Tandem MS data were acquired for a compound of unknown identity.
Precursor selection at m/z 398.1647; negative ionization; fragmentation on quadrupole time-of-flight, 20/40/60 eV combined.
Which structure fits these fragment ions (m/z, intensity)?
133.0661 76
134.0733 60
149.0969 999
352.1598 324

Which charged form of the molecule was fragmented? [M+HCOO]-. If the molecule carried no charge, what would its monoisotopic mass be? 353.1661. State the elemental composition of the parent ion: C19H28NO6S-. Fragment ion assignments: 352.1598 C18H26NO4S-; 149.0969 C10H13O-; 134.0733 C9H10O-; 133.0661 C9H9O-. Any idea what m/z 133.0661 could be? C9H9O-. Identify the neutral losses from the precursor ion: CH2O2 (formic acid from the adduct) to 352.1598. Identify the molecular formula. C18H27NO4S. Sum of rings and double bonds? 6. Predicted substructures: amide; benzene ring. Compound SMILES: C1(C(=O)NCCOc2cccc(C(C)(C)C)c2)CCS(=O)(=O)CC1. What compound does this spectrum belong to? N-[2-(3-tert-butylphenoxy)ethyl]-1,1-dioxo-1lambda6-thiane-4-carboxamide.
